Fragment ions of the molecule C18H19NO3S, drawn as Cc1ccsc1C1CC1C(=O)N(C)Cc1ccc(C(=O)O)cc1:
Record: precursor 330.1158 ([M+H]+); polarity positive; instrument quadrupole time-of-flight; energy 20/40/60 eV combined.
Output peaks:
MAJOR (over 30%): 107.050 [C7H7O+], 135.045 [C8H7O2+], 165.038 [C9H9OS+], 330.117 [C18H20NO3S+]
MODERATE (5 to 30%): 77.039 [C6H5+], 97.011 [C5H5S+], 103.055 [C8H7+], 137.042 [C8H9S+], 195.072 [C10H13NOS+], 232.097 [C13H14NO3+]
MINOR (up to 5%): 79.054 [C6H7+], 91.055 [C7H7+], 111.027 [C6H7S+], 117.071, 131.049 [C9H7O+], 150.014 [C8H6OS+], 164.029 [C9H8OS+], 178.070 [C10H12NS+], 231.048, 312.105 [C18H18NO2S+]
Collision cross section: 178.7
